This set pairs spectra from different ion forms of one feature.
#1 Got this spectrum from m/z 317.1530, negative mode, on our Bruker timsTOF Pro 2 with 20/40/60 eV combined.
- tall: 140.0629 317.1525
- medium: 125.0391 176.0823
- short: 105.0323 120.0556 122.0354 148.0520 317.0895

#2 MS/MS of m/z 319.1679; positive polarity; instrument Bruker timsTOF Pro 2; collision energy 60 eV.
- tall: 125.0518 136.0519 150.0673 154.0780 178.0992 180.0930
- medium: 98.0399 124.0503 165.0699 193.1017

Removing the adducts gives 318.1603 from 317.1530 as [M-H]-, 318.1606 from 319.1679 as [M+H]+.
Question: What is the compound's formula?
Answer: C15H19FN6O
Question: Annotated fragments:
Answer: from the [M+H]+ precursor, 180.0930 C9H11FN3+; 154.0780 C7H9FN3+; 150.0673 C7H8N3O+; 136.0519 C6H6N3O+; 125.0518 C6H6FN2+
Question: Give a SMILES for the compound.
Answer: CCc1ncnc(NC2CCCN(c3ncc[nH]c3=O)C2)c1F
Question: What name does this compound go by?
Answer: 3-{3-[(6-ethyl-5-fluoropyrimidin-4-yl)amino]piperidin-1-yl}-1,2-dihydropyrazin-2-one
